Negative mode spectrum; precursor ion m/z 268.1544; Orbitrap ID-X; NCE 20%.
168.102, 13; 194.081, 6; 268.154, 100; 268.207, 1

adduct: [M-H]-
candidate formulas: C8H24N5O3P (0.0 ppm), C9H24ClN5O2 (-0.7 ppm), C14H23NO4 (-3.8 ppm); 6 CHNOPSFCl formulas within 5 ppm
formula: C14H23NO4
neutral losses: C5H8O2 (a Boc group, as isobutene + CO2) to 168.102
smiles: O(C(=O)N1C(C(=O)O)CC2CCCCC21)C(C)(C)C
name: Boc-L-Octahydroindole-2-carboxylic acid
